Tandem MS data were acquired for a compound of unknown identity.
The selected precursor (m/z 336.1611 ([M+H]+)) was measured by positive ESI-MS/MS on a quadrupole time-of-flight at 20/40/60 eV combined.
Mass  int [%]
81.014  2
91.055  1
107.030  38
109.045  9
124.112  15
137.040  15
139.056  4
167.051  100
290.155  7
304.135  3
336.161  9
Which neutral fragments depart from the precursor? CH2O2 (formic acid (or H2O + CO)) to 290.155. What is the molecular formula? C18H22FNO4. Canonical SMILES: COCc1cc(C(=O)N2C(C(=O)O)CC3CCCCC32)ccc1F. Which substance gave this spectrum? 1-[4-fluoro-3-(methoxymethyl)benzoyl]-octahydro-1H-indole-2-carboxylic acid.
